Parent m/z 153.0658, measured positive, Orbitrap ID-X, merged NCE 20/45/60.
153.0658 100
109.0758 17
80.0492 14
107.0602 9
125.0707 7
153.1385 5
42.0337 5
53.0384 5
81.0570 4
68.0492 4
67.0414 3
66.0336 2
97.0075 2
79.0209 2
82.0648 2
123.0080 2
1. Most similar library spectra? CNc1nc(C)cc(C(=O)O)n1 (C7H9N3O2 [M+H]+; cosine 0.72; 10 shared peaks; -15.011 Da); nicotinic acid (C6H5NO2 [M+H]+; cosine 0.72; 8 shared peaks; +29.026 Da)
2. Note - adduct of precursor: [M+H]+
3. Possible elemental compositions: C7H8N2O2 (-0.4 ppm)
4. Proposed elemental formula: C7H8N2O2
5. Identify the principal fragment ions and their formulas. 125.0707 C6H9N2O+; 109.0758 C6H9N2+; 107.0602 C6H7N2+
6. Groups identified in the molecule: carboxylic acid
7. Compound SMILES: Cc1cc(C(=O)O)c(C)nn1
